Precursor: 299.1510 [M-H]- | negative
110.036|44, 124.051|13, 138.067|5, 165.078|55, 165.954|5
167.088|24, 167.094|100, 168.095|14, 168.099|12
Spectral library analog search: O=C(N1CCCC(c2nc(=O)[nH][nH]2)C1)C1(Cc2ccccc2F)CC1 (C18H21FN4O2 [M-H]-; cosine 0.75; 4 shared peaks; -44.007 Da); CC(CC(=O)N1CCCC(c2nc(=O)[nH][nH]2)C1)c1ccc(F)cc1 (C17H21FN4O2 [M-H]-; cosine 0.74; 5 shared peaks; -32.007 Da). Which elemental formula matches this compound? C16H20N4O2. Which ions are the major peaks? 167.094 C7H11N4O-; 165.078 C7H9N4O-; 138.067 C6H8N3O-; 124.051 C5H6N3O-; 110.036 C4H4N3O-. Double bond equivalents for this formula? 9. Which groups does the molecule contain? amide; benzene ring; piperidine. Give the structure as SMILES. O=C(CCc1ccccc1)N1CCC(c2nc(=O)[nH][nH]2)CC1. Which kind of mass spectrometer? Bruker timsTOF Pro 2. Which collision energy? 60 eV. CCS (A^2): 202.5.
